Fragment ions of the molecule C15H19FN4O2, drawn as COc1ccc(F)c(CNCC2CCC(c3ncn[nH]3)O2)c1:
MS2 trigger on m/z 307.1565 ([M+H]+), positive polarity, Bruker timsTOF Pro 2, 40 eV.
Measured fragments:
minor	83.0294 [C5H4F+]; 91.0548 [C7H7+]; 96.0371 [C6H5F+]; 108.0561 [C5H6N3+]; 134.0719
moderate	109.0456 [C7H6F+]; 152.0827
major	139.0558 [C8H8FO+]
CCS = 169.2
